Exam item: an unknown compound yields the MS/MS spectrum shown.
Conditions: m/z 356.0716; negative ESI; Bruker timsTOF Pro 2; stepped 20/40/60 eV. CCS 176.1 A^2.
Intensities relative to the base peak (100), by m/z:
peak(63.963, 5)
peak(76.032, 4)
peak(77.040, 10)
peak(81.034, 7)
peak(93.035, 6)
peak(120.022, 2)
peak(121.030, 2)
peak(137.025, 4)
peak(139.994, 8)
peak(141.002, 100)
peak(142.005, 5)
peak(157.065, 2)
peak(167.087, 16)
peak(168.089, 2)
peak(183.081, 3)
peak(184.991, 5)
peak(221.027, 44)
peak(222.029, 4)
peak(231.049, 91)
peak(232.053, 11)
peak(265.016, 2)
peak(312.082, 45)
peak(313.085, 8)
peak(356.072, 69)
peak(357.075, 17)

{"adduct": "[M-H]-", "neutral_losses": "CO2 (carbon dioxide) to 312.082", "formula": "C17H15N3O4S", "smiles": "O=C(O)c1ccc(S(=O)(=O)Nc2cnn(Cc3ccccc3)c2)cc1"}
